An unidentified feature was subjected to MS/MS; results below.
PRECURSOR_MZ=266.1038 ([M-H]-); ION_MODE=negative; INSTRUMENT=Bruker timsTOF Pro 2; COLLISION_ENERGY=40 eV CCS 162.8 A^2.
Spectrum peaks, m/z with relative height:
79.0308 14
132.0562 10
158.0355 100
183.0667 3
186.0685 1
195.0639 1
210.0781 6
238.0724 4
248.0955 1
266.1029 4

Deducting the [M-H]- adduct from the precursor gives 266.1038 + 1.0073 = 267.1111 Da.
13 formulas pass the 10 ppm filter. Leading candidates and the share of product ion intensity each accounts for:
C14H13N5O -3.5 ppm, 99%
C6H15ClFN9 -4.6 ppm, 92%
C7H18N5O4P +5.4 ppm, 92%
C11H14FN5O2 -7.8 ppm, 92%
C12H18N3O2P -9.7 ppm, 99%
Tie-break: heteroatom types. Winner C14H13N5O (-3.5 ppm, RDBE 11); runner-up C12H18N3O2P needs more element kinds.
What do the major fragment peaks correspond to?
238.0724 C12H8N5O-, loss of ethylene (C2H4)
210.0781 C11H8N5-, loss of C3H4O
158.0355 C8H4N3O-, loss of C6H8N2
132.0562 C7H6N3-, loss of C7H6N2O
79.0308 C4H3N2-, loss of C10H9N3O
Cleavage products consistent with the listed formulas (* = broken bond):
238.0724 *n1c(NC(=O)c2ccncn2)nc2ccccc21
158.0355 *C(=O)Nc1nc2ccccc2n1*
132.0562 *Nc1nc2ccccc2n1*
79.0308 *c1ccncn1
This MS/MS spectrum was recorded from CCn1c(NC(=O)c2ccncn2)nc2ccccc21, which has the formula C14H13N5O.
